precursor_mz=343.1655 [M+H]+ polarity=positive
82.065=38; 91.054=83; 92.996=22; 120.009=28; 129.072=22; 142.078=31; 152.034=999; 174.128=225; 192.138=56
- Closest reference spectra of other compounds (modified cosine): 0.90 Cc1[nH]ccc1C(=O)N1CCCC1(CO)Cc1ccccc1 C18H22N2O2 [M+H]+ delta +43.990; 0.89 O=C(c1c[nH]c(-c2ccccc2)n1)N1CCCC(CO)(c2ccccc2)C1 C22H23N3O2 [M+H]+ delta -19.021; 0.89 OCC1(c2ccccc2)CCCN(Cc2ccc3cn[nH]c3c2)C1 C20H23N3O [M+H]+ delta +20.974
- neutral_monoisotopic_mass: 342.1580
- Determine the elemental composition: C19H22N2O4
- Which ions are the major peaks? 174.128 C12H16N+, 152.034 C7H6NO3+, 142.078 C11H10+, 91.054 C7H7+, 82.065 C5H8N+
- Identify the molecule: 5-[3-(hydroxymethyl)-3-phenylpiperidine-1-carbonyl]-4-methoxy-1,2-dihydropyridin-2-one
- What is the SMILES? COc1cc(=O)[nH]cc1C(=O)N1CCCC(CO)(c2ccccc2)C1
- Instrument: Bruker timsTOF Pro 2
- Energy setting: 40 eV
- Collision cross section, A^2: 176.5
